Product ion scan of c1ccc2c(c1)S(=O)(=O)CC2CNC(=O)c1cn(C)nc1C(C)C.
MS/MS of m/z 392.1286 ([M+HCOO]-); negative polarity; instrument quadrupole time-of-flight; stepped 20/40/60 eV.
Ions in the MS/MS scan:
103.0554 (Intensität 164) C8H7-, 166.0988 (Intensität 34) C8H12N3O-, 167.0179 (Intensität 411) C8H7O2S-, 179.0172 (Intensität 30) C9H7O2S-, 282.1614 (Intensität 49) C17H20N3O-, 346.1236 (Intensität 1000) C17H20N3O3S-
Collision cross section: 196.4
